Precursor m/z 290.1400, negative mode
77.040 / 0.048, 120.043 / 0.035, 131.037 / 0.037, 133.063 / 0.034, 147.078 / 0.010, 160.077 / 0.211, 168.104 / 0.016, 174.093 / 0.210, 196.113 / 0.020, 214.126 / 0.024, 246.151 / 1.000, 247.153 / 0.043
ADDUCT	[M-H]-
FORMULA	C16H21NO4
NEUTRAL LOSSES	CO2 (carbon dioxide) to 246.151
SMILES	COC1C(C)C(NC(=O)c2cccc(C(=O)O)c2)C1(C)C
INSTRUMENT	Bruker timsTOF Pro 2
COLLISION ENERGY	40 eV
CCS	183.2
